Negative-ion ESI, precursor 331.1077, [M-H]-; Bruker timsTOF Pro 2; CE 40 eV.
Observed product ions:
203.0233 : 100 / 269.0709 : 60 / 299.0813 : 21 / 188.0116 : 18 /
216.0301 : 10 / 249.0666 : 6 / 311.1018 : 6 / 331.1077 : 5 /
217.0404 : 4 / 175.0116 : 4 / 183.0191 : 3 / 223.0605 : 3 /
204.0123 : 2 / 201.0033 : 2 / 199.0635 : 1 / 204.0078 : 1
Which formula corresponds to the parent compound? C15H16F4N2O2. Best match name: 5-fluoro-2-{[(4-methoxyoxan-4-yl)methyl]amino}-4-(trifluoromethyl)benzonitrile. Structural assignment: COC1(CNc2cc(C(F)(F)F)c(F)cc2C#N)CCOCC1.
